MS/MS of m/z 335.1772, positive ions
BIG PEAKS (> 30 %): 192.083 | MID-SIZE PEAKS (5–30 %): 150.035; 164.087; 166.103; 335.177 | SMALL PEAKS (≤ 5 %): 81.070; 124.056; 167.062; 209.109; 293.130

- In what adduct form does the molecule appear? [M+H]+
- Formulas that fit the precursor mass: C10H25ClF2N6O2 (+1.1 ppm), C18H23FN2O3 (+2.0 ppm), C15H24F6O (-9.6 ppm); 39 CHNOPSFCl formulas within 10 ppm
- Composition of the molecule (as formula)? C18H23FN2O3
- Identify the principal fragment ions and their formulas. 192.083 C11H11FNO+; 164.087 C10H11FN+; 150.035 C8H5FNO+
- Any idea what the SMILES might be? O=C(NC1CCC(C(=O)O)CC1)c1ccc(N2CCCC2)c(F)c1
- MS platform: Bruker timsTOF Pro 2
- CE: 40 eV
- CCS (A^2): 186.5
